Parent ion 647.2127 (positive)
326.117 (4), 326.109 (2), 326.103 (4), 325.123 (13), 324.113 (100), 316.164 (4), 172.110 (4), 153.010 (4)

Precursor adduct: [2M+H]+
Candidate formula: C15H18ClN3O3
Annotate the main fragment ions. 172.110 C7H14N3O2+, 153.010 C8H6ClO+
List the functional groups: amide, primary amine, benzene ring, aryl chloride
Inferred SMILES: NC1CC(CNC(=O)C(=O)NC2COc3ccc(Cl)cc32)C1
Instrument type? Bruker timsTOF Pro 2
Which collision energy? 20 eV
CCS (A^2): 234.0
